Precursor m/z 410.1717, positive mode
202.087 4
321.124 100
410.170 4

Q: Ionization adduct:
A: [M+H]+
Q: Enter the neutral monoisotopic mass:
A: 409.1638
Q: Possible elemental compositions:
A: C22H23N3O5 (+1.6 ppm), C12H24ClF4N7O2 (+6.9 ppm), C16H28ClN3O7 (+7.0 ppm); 133 CHNOPSFCl formulas within 10 ppm
Q: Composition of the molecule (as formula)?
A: C22H23N3O5
Q: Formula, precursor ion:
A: C22H24N3O5+
Q: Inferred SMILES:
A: COC(=O)CNC(=O)c1ccc(NC(=O)c2ccc(N3CCCCC3=O)cc2)cc1
Q: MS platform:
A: Bruker timsTOF Pro 2
Q: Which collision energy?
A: 20 eV
Q: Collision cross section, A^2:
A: 197.3
